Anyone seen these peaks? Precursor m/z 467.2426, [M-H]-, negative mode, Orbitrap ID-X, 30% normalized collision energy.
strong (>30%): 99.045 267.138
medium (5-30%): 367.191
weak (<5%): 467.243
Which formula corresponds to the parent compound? C28H36O6. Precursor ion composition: C28H35O6-. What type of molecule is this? Benzene and substituted derivatives / Diphenylmethanes. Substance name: clinofibrate. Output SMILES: CCC(C)(Oc1ccc(C2(c3ccc(OC(C)(CC)C(=O)O)cc3)CCCCC2)cc1)C(=O)O.
